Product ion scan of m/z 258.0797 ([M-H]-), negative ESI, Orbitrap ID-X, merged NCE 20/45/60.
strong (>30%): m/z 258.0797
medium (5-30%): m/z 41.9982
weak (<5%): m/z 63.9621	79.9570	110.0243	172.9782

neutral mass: 259.0878
formula: C11H17NO4S
fragments: 172.9782 C5H3NO4S-; 63.9621 O2S-; 41.9982 CNO-
diagnostic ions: 41.9982 = cyanate
smiles: CCC(CC)CS(=O)(=O)NC(=O)c1ccco1
